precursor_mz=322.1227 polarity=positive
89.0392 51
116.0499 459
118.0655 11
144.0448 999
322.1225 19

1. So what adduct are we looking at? [M+H]+
2. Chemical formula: C15H19N3O3S
3. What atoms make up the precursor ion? C15H20N3O3S+
4. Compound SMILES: CCS(=O)(=O)N1CCN(C(=O)c2ccc3[nH]ccc3c2)CC1
5. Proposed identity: 5-[4-(ethanesulfonyl)piperazine-1-carbonyl]-1H-indole
6. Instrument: Bruker timsTOF Pro 2
7. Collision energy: stepped 20/40/60 eV
8. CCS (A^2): 247.9
